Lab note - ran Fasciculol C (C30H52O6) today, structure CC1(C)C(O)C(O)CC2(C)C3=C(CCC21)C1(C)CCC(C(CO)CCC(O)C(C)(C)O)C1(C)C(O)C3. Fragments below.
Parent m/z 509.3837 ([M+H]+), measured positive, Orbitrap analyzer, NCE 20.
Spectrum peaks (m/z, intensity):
m/z, abundance
109.1011, 149
129.0910, 368
143.1067, 197
167.1433, 141
277.2168, 131
285.2218, 284
419.3313, 236
425.3419, 185
437.3418, 367
443.3524, 209
455.3522, 999
473.3625, 168
